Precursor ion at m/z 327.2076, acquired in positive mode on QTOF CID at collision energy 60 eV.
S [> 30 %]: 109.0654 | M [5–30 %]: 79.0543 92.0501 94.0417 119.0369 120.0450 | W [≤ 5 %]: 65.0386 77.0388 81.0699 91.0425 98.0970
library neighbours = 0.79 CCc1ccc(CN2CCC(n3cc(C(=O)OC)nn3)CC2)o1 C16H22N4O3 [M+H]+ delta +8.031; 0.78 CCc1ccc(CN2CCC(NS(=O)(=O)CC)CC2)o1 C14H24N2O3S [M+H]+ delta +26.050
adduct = [M+H]+
candidate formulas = C18H31O3P (-2.3 ppm), C20H26N2O2 (+2.7 ppm), C14H31ClN2O4 (+9.5 ppm); 27 CHNOPSFCl formulas within 10 ppm
formula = C20H26N2O2
diagnostic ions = 77.0388 = phenyl
smiles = CCc1ccc(CNc2ccc(C(=O)N3CCCCC3C)cc2)o1
